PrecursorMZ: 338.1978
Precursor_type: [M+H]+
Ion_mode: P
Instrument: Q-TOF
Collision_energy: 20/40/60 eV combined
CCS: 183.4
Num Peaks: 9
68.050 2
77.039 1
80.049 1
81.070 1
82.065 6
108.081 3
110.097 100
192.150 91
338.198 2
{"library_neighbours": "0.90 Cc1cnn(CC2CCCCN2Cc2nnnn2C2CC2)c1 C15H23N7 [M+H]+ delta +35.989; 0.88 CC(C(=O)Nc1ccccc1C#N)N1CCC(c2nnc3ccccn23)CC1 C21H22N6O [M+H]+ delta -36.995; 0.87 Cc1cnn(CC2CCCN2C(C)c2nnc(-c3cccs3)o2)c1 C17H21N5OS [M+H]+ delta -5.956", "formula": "C19H23N5O", "smiles": "C1(Cn2cc(C)cn2)CCCN1C(C)c1nnc(-c2ccccc2)o1"}
